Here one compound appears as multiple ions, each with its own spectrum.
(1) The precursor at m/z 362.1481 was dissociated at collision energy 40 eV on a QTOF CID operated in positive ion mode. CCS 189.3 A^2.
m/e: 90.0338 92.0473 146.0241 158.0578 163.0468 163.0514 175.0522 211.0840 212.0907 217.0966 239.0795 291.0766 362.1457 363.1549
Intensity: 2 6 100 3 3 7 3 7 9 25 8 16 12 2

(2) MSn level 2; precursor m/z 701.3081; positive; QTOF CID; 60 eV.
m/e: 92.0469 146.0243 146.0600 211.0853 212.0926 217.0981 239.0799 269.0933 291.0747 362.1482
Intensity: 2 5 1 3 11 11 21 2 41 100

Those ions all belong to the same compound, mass 339.1589 from 362.1481 as [M+Na]+, 339.1594 from 701.3081 as [2M+Na]+.
1. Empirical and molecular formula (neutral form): C19H21N3O3
2. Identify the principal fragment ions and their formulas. from the [2M+Na]+ precursor, 362.1482 C19H21N3NaO3+, 291.0747 C15H12N2NaO3+, 239.0799 C12H12N2NaO2+, 211.0853 C11H12N2NaO+, 146.0243 C8H4NO2+
3. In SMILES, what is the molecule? O=C(Nc1ccccc1C(=O)N1CCCC1)c1noc2c1CCCC2
